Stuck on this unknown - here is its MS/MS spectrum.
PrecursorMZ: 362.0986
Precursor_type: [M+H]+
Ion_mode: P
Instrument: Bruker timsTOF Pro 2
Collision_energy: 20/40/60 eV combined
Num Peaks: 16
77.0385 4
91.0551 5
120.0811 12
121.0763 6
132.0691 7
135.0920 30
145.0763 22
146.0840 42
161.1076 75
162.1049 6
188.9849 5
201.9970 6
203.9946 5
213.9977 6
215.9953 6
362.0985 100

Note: [M+H]+ assumed; M = 362.0986 - 1.0073 = 361.0913 Da.
Allowing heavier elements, C16H20BrN5 fits at +3.1 ppm (RDBE 9).
Annotated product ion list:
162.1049 C9H12N3+, loss of C7H9BrN2
161.1076 C10H13N2+, loss of C6H8BrN3
146.0840 C9H10N2+, loss of C7H11BrN3
145.0763 C9H9N2+, loss of C7H12BrN3
135.0920 C8H11N2+, loss of C8H10BrN3
132.0691 C8H8N2+, loss of C8H13BrN3
120.0811 C8H10N+, loss of C8H11BrN4
Q: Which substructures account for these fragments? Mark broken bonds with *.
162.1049 *c1nccc(C2CCCN(*)C2)n1
161.1076 *CCCC(C*)c1ccnc(C)n1
Final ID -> Cc1nccc(C2CCCN(c3nc(C)nc(C)c3Br)C2)n1 | C16H20BrN5
